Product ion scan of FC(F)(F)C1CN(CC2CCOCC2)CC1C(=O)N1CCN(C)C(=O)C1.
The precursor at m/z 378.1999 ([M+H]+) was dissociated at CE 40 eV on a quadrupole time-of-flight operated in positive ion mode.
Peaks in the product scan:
[378.2009,47]  [292.1276,38]  [280.1279,10]  [264.1216,49]  [251.1010,15]  [234.1116,3]  [224.1201,8]  [180.0639,6]  [178.0480,6]  [166.0482,19]  [152.0691,4]  [138.0534,5]  [127.0873,6]  [115.0875,19]  [99.0811,100]  [97.0654,57]  [81.0709,22]  [79.0553,12]  [69.0710,15]  [67.0553,6]
